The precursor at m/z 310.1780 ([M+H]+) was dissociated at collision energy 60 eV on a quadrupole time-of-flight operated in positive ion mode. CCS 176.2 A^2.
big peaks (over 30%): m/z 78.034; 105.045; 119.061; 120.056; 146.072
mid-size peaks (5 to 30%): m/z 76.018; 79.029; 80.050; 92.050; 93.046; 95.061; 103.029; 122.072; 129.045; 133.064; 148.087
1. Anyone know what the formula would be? C16H19N7
2. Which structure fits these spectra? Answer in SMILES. N#Cc1cccnc1NCCN1CCN(c2ncccn2)CC1
